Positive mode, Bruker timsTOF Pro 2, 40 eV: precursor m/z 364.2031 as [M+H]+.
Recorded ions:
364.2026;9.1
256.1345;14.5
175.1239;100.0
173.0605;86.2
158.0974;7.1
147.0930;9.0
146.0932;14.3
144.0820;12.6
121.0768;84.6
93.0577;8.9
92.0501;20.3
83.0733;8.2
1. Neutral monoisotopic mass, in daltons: 363.1947
2. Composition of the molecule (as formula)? C22H25N3O2
3. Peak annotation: 256.1345 C16H18NO2+, 175.1239 C11H15N2+, 173.0605 C11H9O2+, 147.0930 C9H11N2+, 144.0820 C10H10N+, 121.0768 C7H9N2+, 93.0577 C6H7N+, 92.0501 C6H6N+
4. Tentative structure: Cc1c(C(=O)NC2CCN(Cc3ccccn3)CC2)oc2c(C)cccc12
